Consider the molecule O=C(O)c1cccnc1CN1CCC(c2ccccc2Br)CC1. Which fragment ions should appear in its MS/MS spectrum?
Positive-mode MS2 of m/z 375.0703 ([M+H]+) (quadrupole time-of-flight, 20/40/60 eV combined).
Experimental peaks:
(70.066 | 9) C4H8N+
(129.070 | 14) C10H9+
(130.078 | 24) C10H10+
(136.040 | 6) C7H6NO2+
(252.039 | 40) C12H15BrN+
(329.065 | 5) C17H18BrN2+
(331.081 | 13) C17H20BrN2+
(375.071 | 100) C18H20BrN2O2+
Collision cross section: 181.9
